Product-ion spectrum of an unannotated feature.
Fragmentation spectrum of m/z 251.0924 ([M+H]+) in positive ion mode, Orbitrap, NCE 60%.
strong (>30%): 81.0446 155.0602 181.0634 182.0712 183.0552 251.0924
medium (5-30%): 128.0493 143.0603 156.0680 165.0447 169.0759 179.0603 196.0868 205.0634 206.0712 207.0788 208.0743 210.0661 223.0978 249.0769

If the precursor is [M+H]+, then M = 251.0924 - 1.0073 = 250.0851 Da.
Neutral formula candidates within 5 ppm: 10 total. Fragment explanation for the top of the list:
C10H15FO6 -0.6 ppm, 9%
C14H10N4O -1.3 ppm, 100%
C6H12ClFN8 -2.5 ppm, 58%
C9H10F4N4 +3.9 ppm, 38%
C7H7FN10 +4.8 ppm, 71%
m/z 206.0712 -> C13H8N3+ (from C14H10N4O); no match within C7H7FN10.
Top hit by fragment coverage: C14H10N4O [-1.3 ppm, RDBE 12]
Reading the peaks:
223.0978 C13H11N4+, loss of carbon monoxide (CO)
210.0661 C12H8N3O+, loss of acetonitrile (C2H3N)
208.0743 C12H8N4+, loss of C2H3O
207.0788 C13H9N3+, loss of CH2NO
206.0712 C13H8N3+, loss of CH3NO
205.0634 C13H7N3+, loss of CH4NO
196.0868 C12H10N3+, loss of C2HNO
182.0712 C11H8N3+, loss of C3H3NO
181.0634 C11H7N3+, loss of C3H4NO
Solution: Olprinone (C14H10N4O), SMILES n12ccnc1ccc(-c1cc(C#N)c(=O)[nH]c1C)c2.
